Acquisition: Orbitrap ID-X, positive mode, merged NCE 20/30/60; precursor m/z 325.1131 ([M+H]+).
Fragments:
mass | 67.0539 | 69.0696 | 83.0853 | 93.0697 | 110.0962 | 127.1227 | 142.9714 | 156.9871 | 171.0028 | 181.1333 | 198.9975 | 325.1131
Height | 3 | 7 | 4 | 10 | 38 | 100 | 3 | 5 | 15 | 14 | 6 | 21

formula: C16H21ClN2OS
smiles: O=C(CCSc1ccc(Cl)cc1)NN=C1CCCCCC1
